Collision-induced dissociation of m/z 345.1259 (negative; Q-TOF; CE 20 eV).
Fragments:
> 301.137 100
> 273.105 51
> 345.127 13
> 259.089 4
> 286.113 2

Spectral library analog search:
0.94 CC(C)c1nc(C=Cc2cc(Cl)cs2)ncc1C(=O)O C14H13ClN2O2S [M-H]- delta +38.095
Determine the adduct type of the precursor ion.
[M-H]-
Monoisotopic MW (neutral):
346.1329
Proposed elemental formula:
C18H19FN2O4
Which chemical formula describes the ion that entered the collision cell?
C18H18FN2O4-
What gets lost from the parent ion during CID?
CO2 (carbon dioxide) to 301.137
Q: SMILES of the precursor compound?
COc1cc(F)cc(OC)c1C=Cc1ncc(C(=O)O)c(C(C)C)n1
